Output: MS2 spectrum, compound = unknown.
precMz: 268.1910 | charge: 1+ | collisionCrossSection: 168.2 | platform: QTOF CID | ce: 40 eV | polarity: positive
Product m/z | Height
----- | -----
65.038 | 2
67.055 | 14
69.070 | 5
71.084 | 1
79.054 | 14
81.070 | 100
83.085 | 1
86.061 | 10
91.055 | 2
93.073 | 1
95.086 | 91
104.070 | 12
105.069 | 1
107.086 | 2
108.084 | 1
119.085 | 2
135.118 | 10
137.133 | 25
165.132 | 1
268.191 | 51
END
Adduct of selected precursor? [M+H]+. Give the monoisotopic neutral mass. 267.1834. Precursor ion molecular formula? C15H26NO3+. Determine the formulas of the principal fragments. 137.133 C10H17+, 95.086 C7H11+, 81.070 C6H9+, 79.054 C6H7+, 67.055 C5H7+. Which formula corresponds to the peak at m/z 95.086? C7H11+. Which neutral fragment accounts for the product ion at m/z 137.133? C5H9NO3. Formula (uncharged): C15H25NO3. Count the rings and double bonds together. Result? 4. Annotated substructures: amide, alcohol. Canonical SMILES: C1CCC2CC(C(=O)N3CC(O)(CO)C3)CCC2C1.
